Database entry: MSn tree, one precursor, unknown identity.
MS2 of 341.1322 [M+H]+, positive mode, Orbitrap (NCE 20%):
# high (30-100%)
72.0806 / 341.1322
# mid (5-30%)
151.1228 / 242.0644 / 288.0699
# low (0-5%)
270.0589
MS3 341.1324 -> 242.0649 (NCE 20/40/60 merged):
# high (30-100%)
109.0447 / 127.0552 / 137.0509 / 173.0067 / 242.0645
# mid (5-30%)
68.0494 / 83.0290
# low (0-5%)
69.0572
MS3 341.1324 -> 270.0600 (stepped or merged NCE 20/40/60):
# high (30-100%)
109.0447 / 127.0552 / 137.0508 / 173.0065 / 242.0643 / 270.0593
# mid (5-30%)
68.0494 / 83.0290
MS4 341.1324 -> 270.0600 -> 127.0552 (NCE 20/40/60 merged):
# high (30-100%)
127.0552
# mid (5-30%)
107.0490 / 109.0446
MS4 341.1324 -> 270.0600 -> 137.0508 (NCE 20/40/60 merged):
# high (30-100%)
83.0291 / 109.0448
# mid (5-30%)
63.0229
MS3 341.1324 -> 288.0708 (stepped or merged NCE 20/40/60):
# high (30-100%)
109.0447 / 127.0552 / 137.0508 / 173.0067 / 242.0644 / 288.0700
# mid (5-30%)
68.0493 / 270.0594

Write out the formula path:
C16H22FN2O3S+ -(C5H9NO)-> C11H13FNO2S+
C16H22FN2O3S+ -(C4H9N)-> C12H13FNO3S+
C16H22FN2O3S+ -(CH8FN)-> C15H14NO3S+
Give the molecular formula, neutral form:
C16H21FN2O3S
Canonical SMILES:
Cc1cc(F)cc(S(=O)(=O)N2CCC(C(=O)N3CCCC3)C2)c1
